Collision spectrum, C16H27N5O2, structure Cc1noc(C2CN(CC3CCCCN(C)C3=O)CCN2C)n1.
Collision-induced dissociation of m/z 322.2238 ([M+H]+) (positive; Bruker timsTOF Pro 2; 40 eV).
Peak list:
111.092: 100 C6H11N2+
98.084: 10 C5H10N2+
140.108: 7 C8H14NO+
154.098: 6 C7H12N3O+
238.191: 5 C13H24N3O+
195.125: 5 C9H15N4O+
207.149: 4 C12H19N2O+
83.061: 3 C4H7N2+
82.065: 3 C5H8N+
